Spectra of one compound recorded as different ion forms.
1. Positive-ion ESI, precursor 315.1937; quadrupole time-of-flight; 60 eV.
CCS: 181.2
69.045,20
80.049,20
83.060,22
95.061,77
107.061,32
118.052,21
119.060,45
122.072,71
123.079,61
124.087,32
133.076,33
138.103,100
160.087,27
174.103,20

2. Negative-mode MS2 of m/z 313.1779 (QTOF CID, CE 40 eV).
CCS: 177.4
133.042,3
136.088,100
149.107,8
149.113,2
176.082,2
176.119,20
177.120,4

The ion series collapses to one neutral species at 314.1864 from 315.1937 as [M+H]+; 314.1852 from 313.1779 as [M-H]-.
Neutral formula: C16H22N6O. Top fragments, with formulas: from the [M-H]- precursor, 176.119 C10H14N3-; 149.107 C9H13N2-; 136.088 C7H10N3-; 133.042 C7H5N2O-. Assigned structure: CC(C)c1nccc(NC2CCC(=O)NC2c2cnn(C)c2)n1.
